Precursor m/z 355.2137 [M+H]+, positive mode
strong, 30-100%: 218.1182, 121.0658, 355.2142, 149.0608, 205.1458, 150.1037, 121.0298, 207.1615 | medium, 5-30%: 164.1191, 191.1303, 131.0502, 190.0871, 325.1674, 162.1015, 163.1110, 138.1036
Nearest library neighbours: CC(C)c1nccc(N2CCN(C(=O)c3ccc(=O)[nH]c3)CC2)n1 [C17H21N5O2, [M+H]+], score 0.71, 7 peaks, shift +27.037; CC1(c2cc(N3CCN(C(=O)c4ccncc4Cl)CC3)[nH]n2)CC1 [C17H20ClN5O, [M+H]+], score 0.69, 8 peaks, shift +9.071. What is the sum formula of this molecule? C20H26N4O2. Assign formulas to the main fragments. 218.1182 C13H16NO2+, 207.1615 C11H19N4+, 205.1458 C11H17N4+, 164.1191 C9H14N3+, 150.1037 C8H12N3+, 149.0608 C9H9O2+, 121.0658 C8H9O+, 121.0298 C7H5O2+. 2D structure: CCOc1ccccc1C(=O)N1CCN(c2ccnc(C(C)C)n2)CC1. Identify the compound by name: 4-[4-(2-ethoxybenzoyl)piperazin-1-yl]-2-(propan-2-yl)pyrimidine. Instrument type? Bruker timsTOF Pro 2. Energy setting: 40 eV. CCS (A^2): 192.1.
